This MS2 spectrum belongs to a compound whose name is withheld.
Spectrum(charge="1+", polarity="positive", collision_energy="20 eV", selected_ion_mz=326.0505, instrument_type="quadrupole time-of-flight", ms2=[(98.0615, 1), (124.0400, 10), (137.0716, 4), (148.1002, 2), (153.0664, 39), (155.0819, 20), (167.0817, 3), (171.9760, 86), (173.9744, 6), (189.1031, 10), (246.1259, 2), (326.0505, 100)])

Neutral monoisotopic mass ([M+H]+): 326.0505 - 1.0073 = 325.0432 Da
Allowing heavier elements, C13H16BrN3O2 fits at +2.0 ppm (RDBE 7).
Annotated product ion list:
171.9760 C6H7BrN+, loss of C7H10N2O2
155.0819 C7H11N2O2+, loss of C6H6BrN
153.0664 C7H9N2O2+, loss of C6H8BrN
137.0716 C7H9N2O+, loss of C6H8BrNO
124.0400 C6H6NO2+, loss of C7H11BrN2
Proposed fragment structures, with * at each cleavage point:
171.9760 *Cc1cc(Br)cn1C
155.0819 *N(C)C(=O)c1oc(C)nc1C
153.0664 *N(C)C(=O)c1oc(C)nc1C
124.0400 *C(=O)c1oc(C)nc1C
Match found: C13H16BrN3O2 / c1(C)nc(C)c(C(=O)N(C)Cc2cc(Br)cn2C)o1
